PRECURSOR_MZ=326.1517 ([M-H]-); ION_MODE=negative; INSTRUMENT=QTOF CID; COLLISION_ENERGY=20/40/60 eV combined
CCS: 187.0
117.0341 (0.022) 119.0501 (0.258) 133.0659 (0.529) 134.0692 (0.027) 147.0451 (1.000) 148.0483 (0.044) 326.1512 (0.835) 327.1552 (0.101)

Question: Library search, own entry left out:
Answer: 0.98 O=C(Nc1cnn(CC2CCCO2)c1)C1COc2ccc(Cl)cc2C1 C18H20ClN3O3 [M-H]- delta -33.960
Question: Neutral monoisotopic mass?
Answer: 327.1583
Question: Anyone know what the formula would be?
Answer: C18H21N3O3
Question: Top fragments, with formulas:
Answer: 147.0451 C9H7O2-, 133.0659 C9H9O-, 119.0501 C8H7O-
Question: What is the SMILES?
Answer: O=C(Nc1cnn(CC2CCCO2)c1)C1COc2ccccc2C1
